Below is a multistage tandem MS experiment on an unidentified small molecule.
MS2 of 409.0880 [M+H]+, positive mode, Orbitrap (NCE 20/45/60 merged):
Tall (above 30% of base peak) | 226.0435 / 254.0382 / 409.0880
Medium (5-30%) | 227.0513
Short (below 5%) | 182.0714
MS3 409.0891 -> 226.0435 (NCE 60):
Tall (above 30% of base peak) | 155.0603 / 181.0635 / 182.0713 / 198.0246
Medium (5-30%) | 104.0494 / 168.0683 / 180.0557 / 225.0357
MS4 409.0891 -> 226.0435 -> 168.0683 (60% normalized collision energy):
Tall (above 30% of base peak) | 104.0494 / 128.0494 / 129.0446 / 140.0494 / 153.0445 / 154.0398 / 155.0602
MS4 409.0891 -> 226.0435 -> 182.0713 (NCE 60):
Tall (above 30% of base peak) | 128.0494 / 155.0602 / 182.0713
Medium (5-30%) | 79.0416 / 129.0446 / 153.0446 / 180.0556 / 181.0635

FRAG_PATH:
C21H18ClN4OS+ -(C9H10ClNO)-> C12H8N3S+ -(CS)-> C11H8N3+
What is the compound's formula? C21H17ClN4OS. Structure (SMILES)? Nc1c(C(=O)NCCc2ccc(Cl)cc2)sc2nc(-c3ccncc3)ccc12.
